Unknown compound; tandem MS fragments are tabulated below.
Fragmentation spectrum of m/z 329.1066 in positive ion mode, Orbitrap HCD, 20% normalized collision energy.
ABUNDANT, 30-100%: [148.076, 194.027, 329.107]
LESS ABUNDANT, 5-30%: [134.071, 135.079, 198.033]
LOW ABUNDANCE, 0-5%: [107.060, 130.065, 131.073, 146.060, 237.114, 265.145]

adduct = [M+H]+
formula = C16H16N4O2S
smiles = Cn1ccc2cccc(S(=O)(=O)Nc3cnc(C4CC4)nc3)c21
